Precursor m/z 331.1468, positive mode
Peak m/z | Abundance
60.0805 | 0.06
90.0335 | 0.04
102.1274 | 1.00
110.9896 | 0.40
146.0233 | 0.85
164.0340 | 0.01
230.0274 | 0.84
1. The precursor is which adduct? [M+H]+
2. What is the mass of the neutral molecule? 330.1402
3. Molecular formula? C18H22N2O2S
4. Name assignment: N-[2-(dipropylcarbamoyl)phenyl]thiophene-2-carboxamide
5. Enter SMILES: CCCN(CCC)C(=O)c1ccccc1NC(=O)c1cccs1
6. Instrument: Orbitrap ID-X
7. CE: stepped or merged NCE 15/20/60
